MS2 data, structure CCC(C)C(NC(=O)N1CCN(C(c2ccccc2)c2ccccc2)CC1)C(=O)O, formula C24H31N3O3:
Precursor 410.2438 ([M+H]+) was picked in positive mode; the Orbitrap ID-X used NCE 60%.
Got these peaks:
mz,intensity
152.0621,167
165.0700,181
166.0778,67
167.0856,999
